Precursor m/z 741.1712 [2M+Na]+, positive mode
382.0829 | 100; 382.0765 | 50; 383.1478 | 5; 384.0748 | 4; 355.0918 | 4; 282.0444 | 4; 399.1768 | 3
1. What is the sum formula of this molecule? C15H16F3N3O2S
2. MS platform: Bruker timsTOF Pro 2
3. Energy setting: 40 eV
4. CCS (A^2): 248.1
